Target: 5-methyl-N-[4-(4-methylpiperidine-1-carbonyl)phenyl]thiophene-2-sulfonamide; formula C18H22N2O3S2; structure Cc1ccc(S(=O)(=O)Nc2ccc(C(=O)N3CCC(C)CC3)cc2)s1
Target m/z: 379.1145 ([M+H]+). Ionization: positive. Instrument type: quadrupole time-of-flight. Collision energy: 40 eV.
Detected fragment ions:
98.0968=67, 100.1124=31, 113.0060=44, 119.0368=145, 120.0447=211, 126.0916=30, 160.9730=244, 181.9912=433, 217.1345=37, 218.1420=1000, 280.0100=929, 379.1146=95
